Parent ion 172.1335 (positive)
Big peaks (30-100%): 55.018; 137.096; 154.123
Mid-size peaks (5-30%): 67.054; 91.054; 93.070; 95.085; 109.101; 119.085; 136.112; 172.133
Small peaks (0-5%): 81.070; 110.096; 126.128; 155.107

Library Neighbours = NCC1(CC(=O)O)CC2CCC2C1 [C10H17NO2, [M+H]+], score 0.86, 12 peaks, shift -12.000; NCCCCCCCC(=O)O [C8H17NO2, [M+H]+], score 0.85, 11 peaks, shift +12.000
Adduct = [M+H]+
Formula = C9H17NO2
Class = Amino acids, peptides, and analogues
Groups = carboxylic acid; primary amine
Name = gabapentin
Smiles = NCC1(CC(=O)O)CCCCC1
Instrument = Orbitrap ID-X
Collision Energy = 30% (normalized)
